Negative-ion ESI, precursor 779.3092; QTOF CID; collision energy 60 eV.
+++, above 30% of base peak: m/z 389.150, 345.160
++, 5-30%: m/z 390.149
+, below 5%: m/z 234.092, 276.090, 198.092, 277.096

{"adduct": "[2M-H]-", "formula": "C23H22N2O4", "fragments": "389.150 C23H21N2O4-, 345.160 C22H21N2O2-, 234.092 C16H12NO-", "rdbe": "14", "smiles": "Cc1ccc(-c2cnc(-c3ccccc3C(=O)N3CCC(C(=O)O)CC3)o2)cc1", "name": "1-{2-[5-(4-methylphenyl)-1,3-oxazol-2-yl]benzoyl}piperidine-4-carboxylic acid"}
